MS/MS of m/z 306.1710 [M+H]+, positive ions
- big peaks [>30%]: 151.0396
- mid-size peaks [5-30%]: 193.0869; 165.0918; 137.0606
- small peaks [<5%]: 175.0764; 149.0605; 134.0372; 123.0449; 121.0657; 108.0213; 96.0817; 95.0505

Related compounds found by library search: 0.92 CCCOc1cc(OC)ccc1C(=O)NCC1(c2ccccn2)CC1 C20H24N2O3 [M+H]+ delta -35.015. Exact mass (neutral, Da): 305.1627. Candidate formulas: C10H20F5N5 (-0.5 ppm), C15H28FNS2 (-3.3 ppm), C17H23NO4 (+3.3 ppm), C15H25F2NOS (+4.0 ppm), C7H22ClF2N9 (-5.7 ppm); 18 CHNOPSFCl formulas within 10 ppm. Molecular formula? C17H23NO4. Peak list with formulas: 193.0869 C11H13O3+; 151.0396 C8H7O3+; 137.0606 C8H9O2+. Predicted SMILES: CCCOc1cc(OC)ccc1C(=O)N1CC(O)C2(CC2)C1. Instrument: Bruker timsTOF Pro 2. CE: 40 eV. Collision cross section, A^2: 175.2.
